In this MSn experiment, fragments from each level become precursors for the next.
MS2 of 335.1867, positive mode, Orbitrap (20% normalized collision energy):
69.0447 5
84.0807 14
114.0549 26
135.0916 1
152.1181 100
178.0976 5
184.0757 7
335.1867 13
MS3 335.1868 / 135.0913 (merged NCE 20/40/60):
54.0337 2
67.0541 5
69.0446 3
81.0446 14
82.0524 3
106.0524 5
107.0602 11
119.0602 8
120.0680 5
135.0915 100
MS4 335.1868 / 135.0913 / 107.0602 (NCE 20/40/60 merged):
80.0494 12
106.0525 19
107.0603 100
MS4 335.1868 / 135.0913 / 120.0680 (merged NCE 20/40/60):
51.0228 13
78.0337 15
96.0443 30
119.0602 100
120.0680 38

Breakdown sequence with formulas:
C20H23N4O+, minus C12H12N2O gives C8H11N2+, minus C2H4 gives C6H7N2+
C20H23N4O+, minus C12H12N2O gives C8H11N2+, minus CH3 gives C7H8N2+
By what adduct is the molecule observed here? [M+H]+. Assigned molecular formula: C20H22N4O. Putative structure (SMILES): O=C(c1ccc(Cc2ccccc2)[nH]1)N1CCCCC1c1ncc[nH]1.
